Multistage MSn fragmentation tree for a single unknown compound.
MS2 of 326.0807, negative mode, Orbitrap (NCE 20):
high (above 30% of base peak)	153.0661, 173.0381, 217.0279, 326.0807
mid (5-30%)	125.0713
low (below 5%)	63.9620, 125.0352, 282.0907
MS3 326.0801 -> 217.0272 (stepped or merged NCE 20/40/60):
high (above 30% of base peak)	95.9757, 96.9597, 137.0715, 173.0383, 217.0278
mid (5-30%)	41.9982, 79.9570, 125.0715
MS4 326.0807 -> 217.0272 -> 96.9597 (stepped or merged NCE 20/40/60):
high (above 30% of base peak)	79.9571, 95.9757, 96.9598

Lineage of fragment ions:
C13H16N3O5S- -(C6H7NO)-> C7H9N2O4S-
Precursor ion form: [M-H]-. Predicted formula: C13H17N3O5S. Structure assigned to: (3,5-DIMETHYL-4-ISOXAZOLYL)METHYL 2-ETHYL-5-METHYL-2H-1,2,6-THIADIAZINE-4-CARBOXYLATE 1,1-DIOXIDE. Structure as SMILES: CCN1C=C(C(=O)OCc2c(C)noc2C)C(C)=NS1(=O)=O.
